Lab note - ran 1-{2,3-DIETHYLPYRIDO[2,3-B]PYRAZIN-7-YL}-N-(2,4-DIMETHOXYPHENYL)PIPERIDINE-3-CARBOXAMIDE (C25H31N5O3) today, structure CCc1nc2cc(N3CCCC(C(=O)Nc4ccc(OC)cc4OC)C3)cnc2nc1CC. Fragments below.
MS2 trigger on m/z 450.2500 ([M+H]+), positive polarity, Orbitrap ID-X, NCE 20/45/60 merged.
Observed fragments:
# s (> 30 %)
450.2495 [C25H32N5O3+], 269.1761 [C16H21N4+]
# m (5–30 %)
297.1711 [C17H21N4O+], 271.1917 [C16H23N4+], 229.1447 [C13H17N4+], 215.1291 [C12H15N4+]
# w (≤ 5 %)
270.1837, 243.1603 [C14H19N4+], 241.1446 [C14H17N4+], 188.1179 [C11H14N3+]
